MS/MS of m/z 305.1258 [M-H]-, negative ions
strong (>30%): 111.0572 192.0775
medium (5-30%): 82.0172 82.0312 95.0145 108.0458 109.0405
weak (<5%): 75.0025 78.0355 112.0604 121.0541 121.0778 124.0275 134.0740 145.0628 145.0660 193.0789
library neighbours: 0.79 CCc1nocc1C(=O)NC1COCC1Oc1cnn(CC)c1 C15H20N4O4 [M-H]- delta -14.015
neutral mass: 306.1328
candidate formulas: C14H18N4O4 (+0.9 ppm), C17H17F3N2 (-4.3 ppm), C9H18F4N4O3 (+5.1 ppm), C14H19ClN6 (-9.5 ppm); 28 CHNOPSFCl formulas within 10 ppm
formula: C14H18N4O4
smiles: CCn1cc(OC2COCC2NC(=O)c2conc2C)cn1
instrument: Bruker timsTOF Pro 2
collision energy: 40 eV
ccs: 167.2
